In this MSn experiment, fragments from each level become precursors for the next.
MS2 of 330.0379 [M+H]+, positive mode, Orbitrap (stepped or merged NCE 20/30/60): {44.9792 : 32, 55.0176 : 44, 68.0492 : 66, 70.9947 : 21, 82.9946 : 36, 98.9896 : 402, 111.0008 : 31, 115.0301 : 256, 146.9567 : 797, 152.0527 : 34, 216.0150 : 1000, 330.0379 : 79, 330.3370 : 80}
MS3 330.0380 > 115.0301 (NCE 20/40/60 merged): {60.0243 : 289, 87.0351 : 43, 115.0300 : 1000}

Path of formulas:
C12H13FN3O3S2+ -(C8H9NO2S2)-> C4H4FN2O+
What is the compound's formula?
C12H12FN3O3S2
What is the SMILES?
n1cc(F)cnc1OC1CCN(S(=O)(=O)c2cccs2)C1
